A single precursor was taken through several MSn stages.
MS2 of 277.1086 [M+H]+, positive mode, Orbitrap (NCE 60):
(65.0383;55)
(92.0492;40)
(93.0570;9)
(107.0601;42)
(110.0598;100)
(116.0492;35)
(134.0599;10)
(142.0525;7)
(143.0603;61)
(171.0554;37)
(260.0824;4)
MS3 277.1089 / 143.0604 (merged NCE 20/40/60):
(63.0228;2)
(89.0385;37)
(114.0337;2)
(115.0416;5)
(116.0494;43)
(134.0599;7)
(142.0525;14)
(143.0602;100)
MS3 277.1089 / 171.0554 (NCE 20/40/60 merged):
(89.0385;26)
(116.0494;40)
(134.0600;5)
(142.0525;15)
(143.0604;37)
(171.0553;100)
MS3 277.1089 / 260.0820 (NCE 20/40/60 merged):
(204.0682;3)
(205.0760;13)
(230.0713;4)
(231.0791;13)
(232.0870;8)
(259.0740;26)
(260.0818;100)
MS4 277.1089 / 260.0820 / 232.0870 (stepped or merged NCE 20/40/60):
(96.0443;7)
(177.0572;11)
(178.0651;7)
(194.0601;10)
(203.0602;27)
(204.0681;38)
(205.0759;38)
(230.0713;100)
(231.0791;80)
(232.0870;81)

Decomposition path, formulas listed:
C16H13N4O+, minus H3N gives C16H10N3O+, minus CO gives C15H10N3+
formula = C16H12N4O
smiles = O=c1c2[nH]c3ccccc3c2cnn1Cc1ccccn1
